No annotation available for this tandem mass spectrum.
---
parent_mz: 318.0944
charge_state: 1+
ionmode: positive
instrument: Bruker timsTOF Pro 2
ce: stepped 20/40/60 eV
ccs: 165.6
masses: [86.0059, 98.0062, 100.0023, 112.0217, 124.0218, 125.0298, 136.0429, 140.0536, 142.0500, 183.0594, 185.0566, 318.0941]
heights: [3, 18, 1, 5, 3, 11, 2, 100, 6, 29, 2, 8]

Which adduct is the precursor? [M+H]+
Q: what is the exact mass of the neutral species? 317.0868
What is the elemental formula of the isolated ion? C12H20N3O3S2+
Main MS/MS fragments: 183.0594 C8H11N2OS+; 140.0536 C7H10NS+; 125.0298 C6H7NS+; 124.0218 C6H6NS+; 112.0217 C5H6NS+; 98.0062 C4H4NS+
m/z 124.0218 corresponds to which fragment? C6H6NS+
What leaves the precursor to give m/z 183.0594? C4H9NO2S
Chemical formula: C12H19N3O3S2
RDBE: 5
Functional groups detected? urea; thiazole
Translate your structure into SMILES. CCC(C)(NC(=O)N1CCS(=O)(=O)CC1)c1nccs1
